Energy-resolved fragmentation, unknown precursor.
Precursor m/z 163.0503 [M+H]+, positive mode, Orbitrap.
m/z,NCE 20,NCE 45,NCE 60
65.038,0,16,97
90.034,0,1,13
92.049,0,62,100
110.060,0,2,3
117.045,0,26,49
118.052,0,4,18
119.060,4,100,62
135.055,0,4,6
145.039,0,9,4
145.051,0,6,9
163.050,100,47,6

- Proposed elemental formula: C8H6N2O2
- Report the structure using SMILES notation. O=C(O)c1ccc2nc[nH]c2c1
